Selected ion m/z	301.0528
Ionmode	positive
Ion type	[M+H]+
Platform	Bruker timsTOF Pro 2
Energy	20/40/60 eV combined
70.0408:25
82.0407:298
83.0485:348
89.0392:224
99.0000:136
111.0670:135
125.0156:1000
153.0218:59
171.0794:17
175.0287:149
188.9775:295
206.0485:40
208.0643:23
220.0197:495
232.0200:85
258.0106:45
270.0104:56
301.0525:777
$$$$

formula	C11H13ClN4O2S
smiles	Cc1cccc(S(=O)(=O)N(C)Cc2nnc[nH]2)c1Cl
